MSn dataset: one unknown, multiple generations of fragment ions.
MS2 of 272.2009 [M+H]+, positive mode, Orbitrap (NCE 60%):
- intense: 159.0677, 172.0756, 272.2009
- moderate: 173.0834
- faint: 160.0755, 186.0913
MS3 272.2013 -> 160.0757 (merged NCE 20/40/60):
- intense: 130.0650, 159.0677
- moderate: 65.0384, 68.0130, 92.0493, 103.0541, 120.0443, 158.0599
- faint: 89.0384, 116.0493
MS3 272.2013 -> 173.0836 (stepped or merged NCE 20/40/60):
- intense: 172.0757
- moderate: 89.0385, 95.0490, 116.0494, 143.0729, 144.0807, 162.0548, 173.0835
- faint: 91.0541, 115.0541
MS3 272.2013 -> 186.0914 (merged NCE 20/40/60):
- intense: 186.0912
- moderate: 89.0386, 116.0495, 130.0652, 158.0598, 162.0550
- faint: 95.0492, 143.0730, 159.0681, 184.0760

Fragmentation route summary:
C18H26NO+ -(C8H16)-> C10H10NO+
C18H26NO+ -(C7H15)-> C11H11NO+
C18H26NO+ -(C6H14)-> C12H12NO+
1. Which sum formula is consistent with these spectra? C18H25NO
2. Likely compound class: Organoheterocyclic compounds / Quinolines and derivatives
3. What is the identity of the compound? 2-Nonylquinolin-4(1h)-One
4. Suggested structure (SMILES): CCCCCCCCCc1cc(=O)c2ccccc2[nH]1
